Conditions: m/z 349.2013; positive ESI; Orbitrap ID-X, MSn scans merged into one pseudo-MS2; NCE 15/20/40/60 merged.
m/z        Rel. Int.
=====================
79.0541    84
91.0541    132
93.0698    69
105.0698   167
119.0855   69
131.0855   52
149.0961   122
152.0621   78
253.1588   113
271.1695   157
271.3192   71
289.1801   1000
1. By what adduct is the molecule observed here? [M+H]+
2. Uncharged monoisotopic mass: 348.1937
3. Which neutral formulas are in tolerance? C20H28O5 (+1.0 ppm), C21H32S2 (-1.5 ppm), C17H29FO6 (-2.3 ppm), C13H25F5N4O (-2.4 ppm), C18H33FOS2 (-4.8 ppm); 18 CHNOPSFCl formulas within 5 ppm
4. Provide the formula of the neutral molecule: C20H28O5
5. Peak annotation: 289.1801 C18H25O3+; 271.1695 C18H23O2+; 149.0961 C10H13O+; 105.0698 C8H9+; 91.0541 C7H7+
6. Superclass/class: Fatty Acyls / Eicosanoids
7. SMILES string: C1(=O)C=CC(CCCCC2CCC(=O)O2)(OC(C)=O)C1CC=CCC
8. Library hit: 2(3H)-Furanone, 5-[4-[1-(acetyloxy)-4-oxo-5-[(2Z)-2-penten-1-yl]-2-cyclopenten-1-yl]butyl]dihydro-
